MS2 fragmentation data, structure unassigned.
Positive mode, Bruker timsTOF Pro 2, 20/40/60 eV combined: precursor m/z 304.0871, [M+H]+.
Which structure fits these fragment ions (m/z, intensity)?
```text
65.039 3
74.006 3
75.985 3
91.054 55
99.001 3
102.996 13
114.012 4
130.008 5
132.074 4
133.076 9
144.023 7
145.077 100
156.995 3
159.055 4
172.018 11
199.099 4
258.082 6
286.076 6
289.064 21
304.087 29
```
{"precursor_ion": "C13H14N5O2S+", "fragments": "289.064 C12H11N5O2S+; 286.076 C13H12N5OS+; 258.082 C12H12N5S+; 145.077 C9H9N2+; 144.023 C4H6N3OS+; 133.076 C8H9N2+; 130.008 C3H4N3OS+; 91.054 C7H7+", "formula": "C13H13N5O2S", "rdbe": "10", "smiles": "Cc1cccc(-c2noc(Cn3cnnc3S(C)=O)n2)c1"}
